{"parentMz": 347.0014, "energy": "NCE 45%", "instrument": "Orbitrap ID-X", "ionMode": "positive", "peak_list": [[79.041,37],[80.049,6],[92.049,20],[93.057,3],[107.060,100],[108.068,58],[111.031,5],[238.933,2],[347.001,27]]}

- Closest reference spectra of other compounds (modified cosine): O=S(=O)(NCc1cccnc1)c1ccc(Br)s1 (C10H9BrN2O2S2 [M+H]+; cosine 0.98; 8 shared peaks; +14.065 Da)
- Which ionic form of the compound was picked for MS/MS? [M+H]+
- Neutral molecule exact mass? 345.9946
- Formulas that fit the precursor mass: C13H12Cl2N2O3S (-1.3 ppm), C12H9ClF5O2P (-2.2 ppm), C8H9ClF2N4O5S (-2.6 ppm), C13H7N4O4PS (+4.5 ppm); 68 CHNOPSFCl formulas within 5 ppm
- MolecularFormula: C13H12Cl2N2O3S
- Parent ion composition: C13H13Cl2N2O3S+
- Give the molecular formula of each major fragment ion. 108.068 C6H8N2+; 107.060 C6H7N2+; 79.041 C5H5N+
- Write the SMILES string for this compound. COc1c(S(=O)(=O)NCc2cccnc2)ccc(Cl)c1Cl
- Identify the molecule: 3,4-dichloro-2-methoxy-N-(pyridin-3-ylmethyl)benzenesulfonamide
